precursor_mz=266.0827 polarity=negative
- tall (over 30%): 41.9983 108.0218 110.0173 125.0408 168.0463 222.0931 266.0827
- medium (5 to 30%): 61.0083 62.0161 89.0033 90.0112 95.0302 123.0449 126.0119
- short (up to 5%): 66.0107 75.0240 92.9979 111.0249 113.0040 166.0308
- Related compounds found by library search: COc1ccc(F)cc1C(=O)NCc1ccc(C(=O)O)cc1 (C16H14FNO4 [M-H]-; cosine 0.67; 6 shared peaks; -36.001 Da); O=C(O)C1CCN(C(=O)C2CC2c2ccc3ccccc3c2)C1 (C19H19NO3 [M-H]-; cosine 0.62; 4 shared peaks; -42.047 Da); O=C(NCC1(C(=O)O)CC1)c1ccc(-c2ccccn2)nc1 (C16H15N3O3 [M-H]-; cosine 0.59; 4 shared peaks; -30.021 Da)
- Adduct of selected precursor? [M-H]-
- Possible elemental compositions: C16H13NO3 (+1.6 ppm), C14H15F2NS (+2.4 ppm), C13H14FNO4 (-2.7 ppm), C11H14ClN5O (+4.8 ppm); 12 CHNOPSFCl formulas within 5 ppm
- So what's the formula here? C13H14FNO4
- Major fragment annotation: 222.0931 C12H13FNO2-, 168.0463 C8H7FNO2-, 110.0173 C6H3FO-, 108.0218 C6H4O2-, 41.9983 CNO-
- Which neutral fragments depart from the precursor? CO2 (carbon dioxide) to 222.0931
- Which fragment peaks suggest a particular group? 41.9983 = cyanate
- Unsaturation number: 7
- What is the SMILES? COc1cc(C(=O)N2CCC(C(=O)O)C2)ccc1F
- Instrument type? Orbitrap ID-X, MSn scans merged into one pseudo-MS2
- Energy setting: stepped or merged NCE 20/30/40/60
